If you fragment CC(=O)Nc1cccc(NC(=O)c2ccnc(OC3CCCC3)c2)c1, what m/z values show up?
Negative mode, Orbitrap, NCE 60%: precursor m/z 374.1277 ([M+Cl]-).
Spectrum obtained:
ABUNDANT (>30%): 94.030 [C5H4NO-], 175.052 [C9H7N2O2-], 228.078 [C12H10N3O2-], 270.089.
